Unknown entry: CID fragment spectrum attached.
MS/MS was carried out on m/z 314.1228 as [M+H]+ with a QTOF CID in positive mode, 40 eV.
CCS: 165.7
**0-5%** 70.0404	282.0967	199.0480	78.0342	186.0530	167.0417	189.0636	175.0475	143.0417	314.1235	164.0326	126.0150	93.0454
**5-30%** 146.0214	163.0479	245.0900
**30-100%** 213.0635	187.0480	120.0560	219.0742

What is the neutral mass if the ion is [M+H]+? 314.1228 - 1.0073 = 313.1155 Da.
38 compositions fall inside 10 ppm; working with C13H14F3N5O (+1.5 ppm; RDBE 8).
Main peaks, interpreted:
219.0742 C9H10F3N2O+, loss of C4H5N3
213.0635 C10H8F3N2+, loss of C3H7N3O
187.0480 C8H6F3N2+, loss of C5H9N3O
146.0214 C6H3F3N+, loss of C7H12N4O
120.0560 C6H6N3+, loss of C7H9F3N2O
Output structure COC1CC(c2ncn[nH]2)N(c2ccc(C(F)(F)F)cn2)C1, formula C13H14F3N5O.
